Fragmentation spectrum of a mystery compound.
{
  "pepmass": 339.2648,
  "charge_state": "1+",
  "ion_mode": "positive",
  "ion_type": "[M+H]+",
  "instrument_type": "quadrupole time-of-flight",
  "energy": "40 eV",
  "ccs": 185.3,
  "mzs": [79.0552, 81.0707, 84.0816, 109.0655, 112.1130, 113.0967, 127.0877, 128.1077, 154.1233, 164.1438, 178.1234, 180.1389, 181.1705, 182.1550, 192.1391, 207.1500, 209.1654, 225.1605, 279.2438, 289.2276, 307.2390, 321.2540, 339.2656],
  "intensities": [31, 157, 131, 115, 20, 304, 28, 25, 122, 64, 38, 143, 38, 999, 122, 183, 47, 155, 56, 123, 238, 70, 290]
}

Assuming [M+H]+, subtracting the adduct gives 339.2648 - 1.0073 = 338.2575 Da for the neutral.
A 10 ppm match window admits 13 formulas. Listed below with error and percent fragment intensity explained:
C19H34N2O3 +1.7 ppm, 96%
C13H35N6O2P +4.8 ppm, 30%
C15H30N8O +9.7 ppm, 89%
Checked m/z 307.2390 again - fits C18H31N2O2+ under C19H34N2O3, nothing fits under C15H30N8O.
The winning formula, C19H34N2O3, shows a +1.7 ppm deviation and RDBE 4.
Can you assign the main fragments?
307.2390 C18H31N2O2+, loss of methanol (CH4O)
225.1605 C12H21N2O2+, loss of C7H14O
207.1500 C12H19N2O+, loss of C7H16O2
182.1550 C11H20NO+, loss of C8H15NO2
180.1389 C11H18NO+, loss of C8H17NO2
113.0967 C7H13O+, loss of C12H22N2O2
81.0707 C6H9+, loss of C13H26N2O3
Matched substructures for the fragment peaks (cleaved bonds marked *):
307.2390 *C1(C(=O)NC2CCN(C3CCCCC3O)CC2)CCCCC1
225.1605 *C(=O)NC1CCN(C2CCCCC2O)CC1
182.1550 *C1CCN(C2CCCCC2O)CC1
180.1389 *C1CCN(C2CCCCC2O)CC1
Pretty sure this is C1CCC(O)C(N2CCC(NC(=O)C3(OC)CCCCC3)CC2)C1 - formula checks out as C19H34N2O3.
Heads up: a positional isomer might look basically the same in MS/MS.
